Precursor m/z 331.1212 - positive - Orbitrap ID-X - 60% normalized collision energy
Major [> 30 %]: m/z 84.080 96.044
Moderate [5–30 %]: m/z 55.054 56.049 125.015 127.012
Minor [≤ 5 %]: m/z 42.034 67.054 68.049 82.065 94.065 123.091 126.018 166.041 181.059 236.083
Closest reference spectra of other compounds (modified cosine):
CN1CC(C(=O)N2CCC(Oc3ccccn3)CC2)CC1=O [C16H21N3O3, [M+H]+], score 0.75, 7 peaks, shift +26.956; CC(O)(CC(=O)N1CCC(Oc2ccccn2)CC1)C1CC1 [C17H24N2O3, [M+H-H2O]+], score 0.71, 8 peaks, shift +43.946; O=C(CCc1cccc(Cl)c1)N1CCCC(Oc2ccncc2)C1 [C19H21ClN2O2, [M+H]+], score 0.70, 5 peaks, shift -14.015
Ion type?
[M+H]+
Provide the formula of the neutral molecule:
C18H19ClN2O2
The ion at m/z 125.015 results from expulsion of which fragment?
C11H14N2O2
Suggested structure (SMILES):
O=C(Cc1ccc(Cl)cc1)N1CCC(Oc2ccncc2)CC1
